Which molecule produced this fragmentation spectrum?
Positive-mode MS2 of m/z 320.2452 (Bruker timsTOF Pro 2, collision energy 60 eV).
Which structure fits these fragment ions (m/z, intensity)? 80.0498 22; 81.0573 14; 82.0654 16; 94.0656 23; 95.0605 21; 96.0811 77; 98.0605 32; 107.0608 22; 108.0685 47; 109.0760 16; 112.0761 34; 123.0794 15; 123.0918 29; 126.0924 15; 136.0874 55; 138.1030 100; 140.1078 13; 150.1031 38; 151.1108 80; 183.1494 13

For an [M+H]+ ion, the uncharged species has mass 320.2452 - 1.0073 = 319.2379 Da.
There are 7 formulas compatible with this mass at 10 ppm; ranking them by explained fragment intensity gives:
C17H29N5O +2.2 ppm, 100%
C14H30FN5O2 -1.3 ppm, 38%
C15H34N3O2P -2.9 ppm, 38%
C14H33N5OS -8.3 ppm, 31%
We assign C17H29N5O, which fits the MS/MS peaks best (+2.2 ppm; RDBE = 6).
Sub-formulas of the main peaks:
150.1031 C8H12N3+, loss of C9H18N2O
138.1030 C7H12N3+, loss of C10H18N2O
136.0874 C7H10N3+, loss of C10H20N2O
123.0918 C7H11N2+, loss of C10H19N3O
112.0761 C6H10NO+, loss of C11H20N4
108.0685 C6H8N2+, loss of C11H22N3O
98.0605 C5H8NO+, loss of C12H22N4
96.0811 C6H10N+, loss of C11H20N4O
94.0656 C6H8N+, loss of C11H22N4O
These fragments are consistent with 1-{[2-(dimethylamino)-6-methylpyrimidin-4-yl]methyl}-N-(propan-2-yl)piperidine-4-carboxamide, C17H29N5O (Cc1cc(CN2CCC(C(=O)NC(C)C)CC2)nc(N(C)C)n1).
